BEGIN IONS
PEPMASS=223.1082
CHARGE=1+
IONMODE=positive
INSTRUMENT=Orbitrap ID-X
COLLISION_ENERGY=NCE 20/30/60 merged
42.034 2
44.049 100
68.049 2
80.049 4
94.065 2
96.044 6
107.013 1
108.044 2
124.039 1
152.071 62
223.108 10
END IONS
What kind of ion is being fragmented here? [M+H]+
Candidate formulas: C11H14N2O3 (+2.2 ppm), C8H15FN2O4 (-3.0 ppm), C9H16F2N2S (+3.1 ppm)
Assigned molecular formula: C11H14N2O3
Elucidated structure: CNCC(=O)Nc1ccc2c(c1)OCCO2
